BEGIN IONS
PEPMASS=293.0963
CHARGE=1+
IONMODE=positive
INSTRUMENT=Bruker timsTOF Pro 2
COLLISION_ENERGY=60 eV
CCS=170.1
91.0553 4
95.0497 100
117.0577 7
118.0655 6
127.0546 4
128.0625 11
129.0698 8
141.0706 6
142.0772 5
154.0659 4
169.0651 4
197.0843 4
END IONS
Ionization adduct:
[M+H]+
What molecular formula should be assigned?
C14H16N2O3S
Deduced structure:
NS(=O)(=O)c1ccc2c(c1)N(C(=O)C1=CCCC1)CC2
Putative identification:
1-(cyclopent-1-ene-1-carbonyl)-2,3-dihydro-1H-indole-6-sulfonamide
